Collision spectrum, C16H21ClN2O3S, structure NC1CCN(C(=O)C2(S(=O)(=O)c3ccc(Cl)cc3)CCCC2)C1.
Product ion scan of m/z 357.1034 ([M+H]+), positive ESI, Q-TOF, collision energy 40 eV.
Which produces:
m/z          Rel. Int.    ion
======================================
70.066       9            C4H8N+
85.040       9            C3H5N2O+
85.076       10           C4H9N2+
87.092       34           C4H11N2+
95.050       80           C6H7O+
130.972      9            C5H4ClS+
138.995      11
154.111      34           C8H14N2O+
158.967      100          C6H4ClOS+
176.978      8            C6H6ClO2S+
181.135      71           C10H17N2O+
182.142      100          C10H18N2O+
CCS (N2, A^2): 180.6
